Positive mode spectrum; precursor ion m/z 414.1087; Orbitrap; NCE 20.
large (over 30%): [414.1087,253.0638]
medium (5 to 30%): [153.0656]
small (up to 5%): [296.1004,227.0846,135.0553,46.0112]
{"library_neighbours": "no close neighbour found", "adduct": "[M+H]+", "candidate_formulas": "C18H18F3N3O3S (-1.6 ppm), C16H12F5N7O (-2.2 ppm), C12H23ClF3N3O5S (+3.7 ppm), C18H15F4N3O4 (+3.8 ppm); 106 CHNOPSFCl formulas within 5 ppm", "formula": "C18H18F3N3O3S", "smiles": "O=C(Nc1ccccc1C(F)(F)F)c1c2c(nn1C1CCS(=O)(=O)C1)CCC2"}
